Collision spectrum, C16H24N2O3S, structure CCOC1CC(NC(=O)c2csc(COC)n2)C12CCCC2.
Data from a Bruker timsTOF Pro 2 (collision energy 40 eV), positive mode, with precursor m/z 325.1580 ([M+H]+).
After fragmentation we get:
abundant: 79.0539 [C6H7+] / 156.0118 [C6H6NO2S+]. less abundant: 77.0384 [C6H5+] / 91.0545 [C7H7+] / 105.0702 [C8H9+] / 107.0856 [C8H11+] / 141.0120 [C5H5N2OS+] / 158.0085. low abundance: 81.0698 [C6H9+] / 98.0063 [C4H4NS+] / 126.0013 [C5H4NOS+] / 247.0906 [C13H15N2OS+].
